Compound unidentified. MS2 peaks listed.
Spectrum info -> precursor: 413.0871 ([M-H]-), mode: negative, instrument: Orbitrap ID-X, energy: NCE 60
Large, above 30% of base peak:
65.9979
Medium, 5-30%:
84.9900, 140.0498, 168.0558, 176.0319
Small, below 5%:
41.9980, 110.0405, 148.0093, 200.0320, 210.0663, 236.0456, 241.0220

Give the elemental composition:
C20H13F3N4O3
Q: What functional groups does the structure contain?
amide, benzene ring, pyridine, trifluoromethyl
Give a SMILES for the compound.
O=C(Cc1nnc(-c2ccc3ncccc3c2)o1)Nc1ccc(OC(F)(F)F)cc1
